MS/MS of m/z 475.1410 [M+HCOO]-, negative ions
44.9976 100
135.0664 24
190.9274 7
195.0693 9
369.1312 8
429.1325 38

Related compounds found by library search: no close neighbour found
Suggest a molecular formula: C19H22N6O4S
Candidate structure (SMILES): COc1ccc(NC(=O)Cn2nc3nc(N4CCSCC4)ccn3c2=O)cc1OC
Give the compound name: N-(3,4-DIMETHOXYPHENYL)-2-[3-OXO-7-(THIOMORPHOLIN-4-YL)-2H,3H-[1,2,4]TRIAZOLO[4,3-A]PYRIMIDIN-2-YL]ACETAMIDE
MS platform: Orbitrap ID-X
Collision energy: NCE 20%
